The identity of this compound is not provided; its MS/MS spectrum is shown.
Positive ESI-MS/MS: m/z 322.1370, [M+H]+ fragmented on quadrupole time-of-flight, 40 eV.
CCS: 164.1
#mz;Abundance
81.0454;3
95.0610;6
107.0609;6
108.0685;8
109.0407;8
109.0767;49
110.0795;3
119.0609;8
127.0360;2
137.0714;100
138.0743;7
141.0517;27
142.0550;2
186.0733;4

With [M+H]+ as the ion type, we get M = 322.1370 - 1.0073 = 321.1297.
formula_candidates=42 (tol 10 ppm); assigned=C16H17F2N3O2; error=+2.6 ppm; rdbe=9
Peak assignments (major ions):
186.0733 C9H10F2NO+, loss of C7H8N2O
141.0517 C8H7F2+, loss of C8H11N3O2
137.0714 C7H9N2O+, loss of C9H9F2NO
119.0609 C7H7N2+, loss of C9H11F2NO2
108.0685 C6H8N2+, loss of C10H10F2NO2
107.0609 C6H7N2+, loss of C10H11F2NO2
Assign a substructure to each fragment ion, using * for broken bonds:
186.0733 *NC(=O)CCc1cccc(F)c1F
141.0517 *CCc1cccc(F)c1F
137.0714 *C1(c2ncc[nH]2)CCOC1
Assigned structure O=C(CCc1cccc(F)c1F)NC1(c2ncc[nH]2)CCOC1; molecular formula C16H17F2N3O2.
